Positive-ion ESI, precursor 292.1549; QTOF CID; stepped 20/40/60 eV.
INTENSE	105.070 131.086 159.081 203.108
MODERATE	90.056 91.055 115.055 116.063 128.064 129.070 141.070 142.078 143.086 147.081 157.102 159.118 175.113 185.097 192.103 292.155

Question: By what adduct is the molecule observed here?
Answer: [M+H]+
Question: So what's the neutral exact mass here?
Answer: 291.1471
Question: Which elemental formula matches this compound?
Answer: C16H21NO4
Question: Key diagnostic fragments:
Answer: 91.055 = benzyl/tropylium
Question: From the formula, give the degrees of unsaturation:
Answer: 7
Question: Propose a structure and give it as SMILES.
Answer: Cc1ccc(C2OCCCC2C(=O)N(C)CC(=O)O)cc1
